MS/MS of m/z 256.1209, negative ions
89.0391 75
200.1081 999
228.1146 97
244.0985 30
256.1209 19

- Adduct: [M-H]-
- Provide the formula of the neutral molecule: C13H15N5O
- MS2 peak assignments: 89.0391 C7H5-
- Please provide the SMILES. CC1CCCN1C(=O)c1ccc(-c2nn[nH]n2)cc1
- Instrument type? Orbitrap ID-X
- Collision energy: 30% (normalized)
